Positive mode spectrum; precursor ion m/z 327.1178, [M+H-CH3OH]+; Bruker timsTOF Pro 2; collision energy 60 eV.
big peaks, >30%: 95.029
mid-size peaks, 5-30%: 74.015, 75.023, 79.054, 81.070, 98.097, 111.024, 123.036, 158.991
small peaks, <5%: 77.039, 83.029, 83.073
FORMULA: C16H23FN2O4S
GROUPS: amide, methoxy, sulfonamide, benzene ring, aryl fluoride
SMILES: COC(C1CC1)C(C)NC(=O)C(C)NS(=O)(=O)c1ccccc1F
